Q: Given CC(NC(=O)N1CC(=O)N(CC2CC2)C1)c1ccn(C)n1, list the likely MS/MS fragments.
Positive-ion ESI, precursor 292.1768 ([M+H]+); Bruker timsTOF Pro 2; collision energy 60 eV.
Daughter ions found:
67.0424(6) C4H5N+
68.0498(6) C4H6N+
80.0497(6) C5H6N+
81.0449(2) C4H5N2+
82.0656(11) C5H8N+
83.0606(14) C4H7N2+
93.0451(3) C5H5N2+
94.0535(4) C5H6N2+
109.0764(100) C6H9N2+
Ion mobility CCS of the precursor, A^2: 175.5
